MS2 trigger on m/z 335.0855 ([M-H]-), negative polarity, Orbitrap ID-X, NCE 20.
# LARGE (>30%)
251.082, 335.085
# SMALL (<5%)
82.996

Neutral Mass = 336.0932
Candidate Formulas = C19H16N2O2S (-1.4 ppm), C16H14F2N2O4 (+1.8 ppm), C11H15ClF2N6O2 (+4.4 ppm); 45 CHNOPSFCl formulas within 5 ppm
Formula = C19H16N2O2S
Rdbe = 13
Smiles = Cc1cccc(NC(=O)c2cccc(NC(=O)c3cccs3)c2)c1
